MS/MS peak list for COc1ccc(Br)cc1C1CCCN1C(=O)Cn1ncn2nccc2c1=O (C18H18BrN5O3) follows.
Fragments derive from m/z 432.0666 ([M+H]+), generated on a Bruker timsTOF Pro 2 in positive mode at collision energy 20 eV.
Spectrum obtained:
149.0463 ... 25 (C6H5N4O+), 160.0892 ... 8, 177.0411 ... 51 (C7H5N4O2+), 239.0067 ... 4 (C11H12BrO+), 256.0337 ... 100 (C11H15BrNO+), 432.0676 ... 67 (C18H19BrN5O3+)
Ion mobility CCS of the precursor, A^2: 186.7
